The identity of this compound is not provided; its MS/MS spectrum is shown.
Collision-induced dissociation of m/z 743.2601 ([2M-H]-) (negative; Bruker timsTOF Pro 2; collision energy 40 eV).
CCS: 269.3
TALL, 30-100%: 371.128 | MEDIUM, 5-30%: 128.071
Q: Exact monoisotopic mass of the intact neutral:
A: 372.1355
Q: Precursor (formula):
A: C32H47N4O12S2-
Q: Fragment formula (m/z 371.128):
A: C16H23N2O6S-
Q: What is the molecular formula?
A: C16H24N2O6S
Q: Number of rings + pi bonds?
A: 6
Q: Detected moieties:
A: carboxylic acid, methoxy, sulfonamide, benzene ring, piperidine
Q: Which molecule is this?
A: 1-{[2-(2,4-dimethoxyphenyl)ethyl]sulfamoyl}piperidine-4-carboxylic acid
Q: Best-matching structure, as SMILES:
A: C1CN(S(=O)(=O)NCCc2ccc(OC)cc2OC)CCC1C(=O)O
